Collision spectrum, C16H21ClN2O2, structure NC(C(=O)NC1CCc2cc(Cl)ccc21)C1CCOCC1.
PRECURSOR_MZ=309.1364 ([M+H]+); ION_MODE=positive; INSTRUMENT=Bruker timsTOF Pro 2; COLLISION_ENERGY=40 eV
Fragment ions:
151.0316	100 C9H8Cl+
116.0627	23 C9H8+
115.0550	19 C9H7+
114.0922	10 C6H12NO+
97.0659	7 C6H9O+
Ion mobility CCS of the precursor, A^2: 179.8
